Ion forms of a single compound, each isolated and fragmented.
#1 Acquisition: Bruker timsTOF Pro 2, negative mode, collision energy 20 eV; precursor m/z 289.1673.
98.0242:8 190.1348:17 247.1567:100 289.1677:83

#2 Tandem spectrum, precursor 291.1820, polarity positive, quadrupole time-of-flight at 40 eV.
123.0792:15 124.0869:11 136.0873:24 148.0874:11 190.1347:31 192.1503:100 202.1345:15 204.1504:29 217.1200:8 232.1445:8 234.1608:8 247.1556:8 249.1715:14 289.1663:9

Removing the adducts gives 290.1746 from 289.1673 as [M-H]-; 290.1747 from 291.1820 as [M+H]+.
1. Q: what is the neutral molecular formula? C15H22N4O2
2. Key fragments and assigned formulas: from the [M-H]- precursor, 247.1567 C13H19N4O-, 190.1348 C11H16N3-, 98.0242 C4H4NO2-
3. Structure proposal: c1(NC(=O)CNC(C)=O)cnc(N2CCCCC2)c(C)c1
